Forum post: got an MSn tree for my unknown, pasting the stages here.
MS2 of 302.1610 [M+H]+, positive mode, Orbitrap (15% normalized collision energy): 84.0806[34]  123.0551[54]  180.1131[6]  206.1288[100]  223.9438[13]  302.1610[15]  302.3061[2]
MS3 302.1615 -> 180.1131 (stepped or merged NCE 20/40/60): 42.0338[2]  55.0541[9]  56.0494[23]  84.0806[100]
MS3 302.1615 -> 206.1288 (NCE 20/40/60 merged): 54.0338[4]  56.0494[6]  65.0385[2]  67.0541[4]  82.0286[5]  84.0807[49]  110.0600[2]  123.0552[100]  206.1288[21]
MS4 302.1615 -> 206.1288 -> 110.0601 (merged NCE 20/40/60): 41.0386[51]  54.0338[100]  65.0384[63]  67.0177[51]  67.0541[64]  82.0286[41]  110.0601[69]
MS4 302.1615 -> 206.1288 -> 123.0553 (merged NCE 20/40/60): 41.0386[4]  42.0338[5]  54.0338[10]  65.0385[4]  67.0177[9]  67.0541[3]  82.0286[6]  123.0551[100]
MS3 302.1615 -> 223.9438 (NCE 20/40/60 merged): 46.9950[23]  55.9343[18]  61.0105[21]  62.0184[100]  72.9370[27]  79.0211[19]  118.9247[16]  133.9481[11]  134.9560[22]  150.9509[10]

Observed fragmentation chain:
C15H20N5O2+ -(C6H6N2O)-> C9H14N3O+
C15H20N5O2+ -(C4H4N2O)-> C11H16N3O+ -(C5H8N2)-> C6H8NO+
C15H20N5O2+ -(C4H4N2O)-> C11H16N3O+ -(C5H9N)-> C6H7N2O+
Q: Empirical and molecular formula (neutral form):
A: C15H19N5O2
Q: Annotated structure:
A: C1(Oc2cnccn2)CCCN(C(=O)c2c(C)n[nH]c2C)C1
